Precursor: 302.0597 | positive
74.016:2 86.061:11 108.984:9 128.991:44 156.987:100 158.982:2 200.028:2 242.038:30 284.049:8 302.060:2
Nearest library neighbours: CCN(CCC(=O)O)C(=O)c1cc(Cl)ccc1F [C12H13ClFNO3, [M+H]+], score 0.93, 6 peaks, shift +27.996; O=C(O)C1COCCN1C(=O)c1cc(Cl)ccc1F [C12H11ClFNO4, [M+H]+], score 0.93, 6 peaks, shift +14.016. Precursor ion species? [M+H]+. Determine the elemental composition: C13H13ClFNO4. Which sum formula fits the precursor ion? C13H14ClFNO4+. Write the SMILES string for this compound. O=C(O)CC1COCCN1C(=O)c1ccc(F)c(Cl)c1. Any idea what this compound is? 2-[4-(3-chloro-4-fluorobenzoyl)morpholin-3-yl]acetic acid. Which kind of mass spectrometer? Bruker timsTOF Pro 2. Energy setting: 20/40/60 eV combined. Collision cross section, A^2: 162.7.
